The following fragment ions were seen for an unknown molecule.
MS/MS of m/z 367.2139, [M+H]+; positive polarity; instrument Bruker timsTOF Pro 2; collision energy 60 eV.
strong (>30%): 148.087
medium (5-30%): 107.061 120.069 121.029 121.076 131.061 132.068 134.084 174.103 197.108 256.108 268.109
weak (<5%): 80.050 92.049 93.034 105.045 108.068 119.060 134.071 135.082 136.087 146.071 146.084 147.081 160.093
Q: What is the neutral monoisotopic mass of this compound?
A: 366.2056
Q: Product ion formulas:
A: 268.109 C15H14N3O2+, 256.108 C14H14N3O2+, 174.103 C10H12N3+, 148.087 C8H10N3+, 131.061 C8H7N2+, 121.029 C7H5O2+, 120.069 C7H8N2+, 107.061 C6H7N2+
Q: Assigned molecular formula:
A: C21H26N4O2
Q: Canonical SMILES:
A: C=CCOc1ccc(C(=O)NCc2ccnc(N3CCN(C)CC3)c2)cc1
